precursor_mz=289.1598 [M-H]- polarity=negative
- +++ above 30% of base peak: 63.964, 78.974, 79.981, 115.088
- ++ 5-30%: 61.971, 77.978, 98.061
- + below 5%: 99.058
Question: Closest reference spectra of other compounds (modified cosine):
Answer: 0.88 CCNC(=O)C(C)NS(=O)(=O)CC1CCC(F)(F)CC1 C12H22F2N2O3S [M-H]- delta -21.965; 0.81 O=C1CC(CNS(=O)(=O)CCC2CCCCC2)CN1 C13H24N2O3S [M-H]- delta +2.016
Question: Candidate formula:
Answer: C13H26N2O3S
Question: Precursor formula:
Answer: C13H25N2O3S-
Question: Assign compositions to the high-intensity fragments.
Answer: 115.088 C5H11N2O-; 78.974 HNO2S-; 63.964 O2S-
Question: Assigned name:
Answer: 2-(2-cyclohexylethanesulfonamido)-N-ethylpropanamide
Question: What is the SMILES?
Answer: C1(CCS(=O)(=O)NC(C)C(=O)NCC)CCCCC1
Question: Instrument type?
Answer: Bruker timsTOF Pro 2
Question: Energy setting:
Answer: 60 eV
Question: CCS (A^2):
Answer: 174.7
